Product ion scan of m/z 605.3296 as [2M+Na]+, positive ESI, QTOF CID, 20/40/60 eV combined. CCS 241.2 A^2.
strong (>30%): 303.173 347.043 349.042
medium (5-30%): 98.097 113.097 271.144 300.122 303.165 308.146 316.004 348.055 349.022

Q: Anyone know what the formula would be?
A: C14H21N5O2
Q: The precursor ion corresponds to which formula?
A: C28H42N10NaO4+
Q: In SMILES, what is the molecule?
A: CCc1nnc(C2CN(Cc3c(C)n[nH]c3C)CCO2)o1
